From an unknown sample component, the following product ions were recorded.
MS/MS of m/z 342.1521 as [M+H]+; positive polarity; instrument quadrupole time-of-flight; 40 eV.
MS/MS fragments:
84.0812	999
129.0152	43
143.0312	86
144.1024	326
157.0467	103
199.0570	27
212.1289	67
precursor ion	C17H22F2NO4+
fragments	157.0467 C8H7F2O+; 144.1024 C7H14NO2+; 143.0312 C7H5F2O+; 129.0152 C6H3F2O+; 84.0812 C5H10N+
formula	C17H21F2NO4
rdbe	7
name	methyl (2S)-1-[4-(2,4-difluorophenoxy)butanoyl]-2-methylpyrrolidine-2-carboxylate
smiles	COC(=O)C1(C)CCCN1C(=O)CCCOc1ccc(F)cc1F
